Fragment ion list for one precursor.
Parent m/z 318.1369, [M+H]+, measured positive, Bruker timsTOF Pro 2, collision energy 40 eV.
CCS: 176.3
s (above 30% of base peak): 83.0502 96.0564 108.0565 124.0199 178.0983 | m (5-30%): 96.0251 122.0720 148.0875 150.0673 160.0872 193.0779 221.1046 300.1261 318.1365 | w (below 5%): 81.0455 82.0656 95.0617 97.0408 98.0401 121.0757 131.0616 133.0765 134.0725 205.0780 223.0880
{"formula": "C15H16FN5O2", "smiles": "O=C(NC1CCOCC1Nc1ccncn1)c1ccncc1F"}
